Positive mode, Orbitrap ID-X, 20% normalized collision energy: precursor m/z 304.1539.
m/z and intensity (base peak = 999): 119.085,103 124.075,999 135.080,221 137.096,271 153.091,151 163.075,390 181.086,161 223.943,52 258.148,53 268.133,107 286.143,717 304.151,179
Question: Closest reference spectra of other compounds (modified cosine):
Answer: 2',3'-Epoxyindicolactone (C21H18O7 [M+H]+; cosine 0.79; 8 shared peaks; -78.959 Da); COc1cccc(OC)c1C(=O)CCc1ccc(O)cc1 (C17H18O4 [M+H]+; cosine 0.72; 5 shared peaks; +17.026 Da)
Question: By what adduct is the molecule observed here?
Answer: [M+H]+
Question: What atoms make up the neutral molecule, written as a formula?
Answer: C17H21NO4
Question: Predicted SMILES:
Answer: O=C(Nc1ccc(OC)cc1)C1CC(=O)OC12CCCCC2
